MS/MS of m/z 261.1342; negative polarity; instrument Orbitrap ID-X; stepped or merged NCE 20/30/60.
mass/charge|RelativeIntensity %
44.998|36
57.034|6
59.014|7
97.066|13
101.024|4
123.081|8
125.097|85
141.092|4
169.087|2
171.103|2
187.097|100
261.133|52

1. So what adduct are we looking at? [M+HCOO]-
2. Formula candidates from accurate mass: C11H20O4 (-0.7 ppm)
3. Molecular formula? C11H20O4
4. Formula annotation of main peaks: 187.097 C9H15O4-; 141.092 C8H13O2-; 125.097 C8H13O-; 123.081 C8H11O-; 97.066 C6H9O-; 59.014 C2H3O2-; 57.034 C3H5O-; 44.998 CHO2-
5. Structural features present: lactone, alcohol
6. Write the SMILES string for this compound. CCCCCC(O)C1CC(CO)OC1=O
